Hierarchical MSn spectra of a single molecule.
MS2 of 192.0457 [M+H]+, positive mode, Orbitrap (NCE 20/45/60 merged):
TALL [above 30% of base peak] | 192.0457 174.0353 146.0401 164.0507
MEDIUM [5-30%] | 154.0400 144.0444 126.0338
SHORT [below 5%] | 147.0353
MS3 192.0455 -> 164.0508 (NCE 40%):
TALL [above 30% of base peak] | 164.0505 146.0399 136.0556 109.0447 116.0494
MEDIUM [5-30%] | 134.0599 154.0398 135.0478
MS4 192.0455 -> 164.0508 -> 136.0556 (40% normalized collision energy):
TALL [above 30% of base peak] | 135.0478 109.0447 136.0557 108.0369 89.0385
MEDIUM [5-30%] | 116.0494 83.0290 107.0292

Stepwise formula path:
C10H7FNO2+ -(CO)-> C9H7FNO+ -(CO)-> C8H7FN+
formula	C10H6FNO2
smiles	c1ccnc2c(C(=O)O)cc(F)cc12
